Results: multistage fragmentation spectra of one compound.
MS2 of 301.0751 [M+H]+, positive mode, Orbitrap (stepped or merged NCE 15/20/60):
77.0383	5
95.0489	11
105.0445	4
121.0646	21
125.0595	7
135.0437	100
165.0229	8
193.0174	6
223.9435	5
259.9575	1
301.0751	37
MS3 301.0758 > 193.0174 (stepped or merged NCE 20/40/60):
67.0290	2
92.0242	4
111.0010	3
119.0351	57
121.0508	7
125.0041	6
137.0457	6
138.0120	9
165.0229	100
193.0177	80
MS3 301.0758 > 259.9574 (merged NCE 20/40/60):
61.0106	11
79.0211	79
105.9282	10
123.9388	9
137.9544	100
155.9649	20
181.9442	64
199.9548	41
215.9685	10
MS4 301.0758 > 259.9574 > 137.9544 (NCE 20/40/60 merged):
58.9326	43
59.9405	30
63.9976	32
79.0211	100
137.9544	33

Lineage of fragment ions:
C14H13N4O2S+ -(C7H8O)-> C7H5N4OS+
Question: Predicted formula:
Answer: C14H12N4O2S
Question: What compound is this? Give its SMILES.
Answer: COc1ccc(C(=O)CSc2ncnc3nc[nH]c23)cc1
